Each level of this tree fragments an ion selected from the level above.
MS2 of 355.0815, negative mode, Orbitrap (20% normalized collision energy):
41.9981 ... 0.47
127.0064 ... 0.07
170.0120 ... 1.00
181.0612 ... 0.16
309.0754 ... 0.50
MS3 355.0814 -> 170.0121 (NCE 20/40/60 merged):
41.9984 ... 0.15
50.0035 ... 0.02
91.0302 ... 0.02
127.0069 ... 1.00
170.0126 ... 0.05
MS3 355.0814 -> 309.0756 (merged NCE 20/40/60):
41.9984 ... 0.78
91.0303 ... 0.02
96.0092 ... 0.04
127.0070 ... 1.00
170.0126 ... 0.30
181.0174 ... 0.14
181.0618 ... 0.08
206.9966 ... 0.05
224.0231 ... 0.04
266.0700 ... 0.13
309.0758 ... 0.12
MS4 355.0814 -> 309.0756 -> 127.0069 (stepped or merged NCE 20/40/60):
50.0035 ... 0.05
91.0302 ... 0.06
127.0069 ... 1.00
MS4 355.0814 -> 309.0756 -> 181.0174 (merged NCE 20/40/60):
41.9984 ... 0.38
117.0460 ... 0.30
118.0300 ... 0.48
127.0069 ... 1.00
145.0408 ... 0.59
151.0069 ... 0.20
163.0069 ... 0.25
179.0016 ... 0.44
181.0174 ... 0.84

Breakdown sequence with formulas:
C14H16ClN4O5- -(C8H11NO4)-> C6H5ClN3O-
C14H16ClN4O5- -(CH2O2)-> C13H14ClN4O3- -(C8H10N2O3)-> C5H4ClN2-
C14H16ClN4O5- -(CH2O2)-> C13H14ClN4O3- -(C5H8N2O2)-> C8H6ClN2O-
PRECURSOR_TYPE: [M+HCOO]-
What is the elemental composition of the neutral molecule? C13H15ClN4O3
Compound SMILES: CC(C)N1C(=O)CC(NC(=O)Nc2cncc(Cl)c2)C1=O
